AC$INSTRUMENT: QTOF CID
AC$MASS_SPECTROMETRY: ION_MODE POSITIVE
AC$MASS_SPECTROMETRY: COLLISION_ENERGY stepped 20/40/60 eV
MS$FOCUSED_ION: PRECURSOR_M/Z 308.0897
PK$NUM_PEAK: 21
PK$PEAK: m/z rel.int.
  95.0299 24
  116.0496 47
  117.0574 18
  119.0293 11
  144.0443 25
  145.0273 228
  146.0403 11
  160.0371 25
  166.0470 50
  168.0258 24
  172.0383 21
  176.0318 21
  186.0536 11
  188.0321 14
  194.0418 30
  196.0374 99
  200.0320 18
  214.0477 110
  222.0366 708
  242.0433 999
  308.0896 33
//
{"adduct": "[M+H]+", "formula": "C16H12F3NO2", "smiles": "O=C1C2C3C=CC(C3)C2C(=O)N1c1cccc(C(F)(F)F)c1"}
